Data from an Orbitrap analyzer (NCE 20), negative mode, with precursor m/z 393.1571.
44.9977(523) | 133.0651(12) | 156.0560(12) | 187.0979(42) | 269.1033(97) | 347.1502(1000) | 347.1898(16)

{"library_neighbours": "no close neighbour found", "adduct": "[M+HCOO]-", "neutral_mass": "348.1586", "candidate_formulas": "C14H25ClF4N2O (-0.7 ppm), C20H20N4O2 (+0.8 ppm), C17H21FN4O3 (-2.5 ppm), C17H24ClF3N2 (+2.5 ppm), C10H26F2N6OS2 (+3.3 ppm); 31 CHNOPSFCl formulas within 5 ppm", "formula": "C20H20N4O2", "precursor_ion": "C21H21N4O4-", "neutral_losses": "CH2O2 (formic acid from the adduct) to 347.1502", "smiles": "Cn1cc(-c2ncccc2CNC(=O)CCC(=O)c2ccccc2)cn1"}
